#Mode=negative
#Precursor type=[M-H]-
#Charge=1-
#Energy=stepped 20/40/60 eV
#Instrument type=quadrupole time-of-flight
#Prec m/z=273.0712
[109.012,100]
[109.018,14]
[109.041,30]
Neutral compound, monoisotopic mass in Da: 274.0776
Formulas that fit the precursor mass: C7H14N8S2 (+0.7 ppm), C14H14N2O2S (+3.2 ppm), C13H19ClO2S (-3.5 ppm), C9H14F4N2OS (+8.0 ppm), C7H17ClFN4O2P (+8.4 ppm); 39 CHNOPSFCl formulas within 10 ppm
Molecular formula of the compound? C14H14N2O2S
Functional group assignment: amide; thioether; benzene ring; pyridine
SMILES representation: CC(Sc1ccccc1)C(=O)Nc1ncccc1O
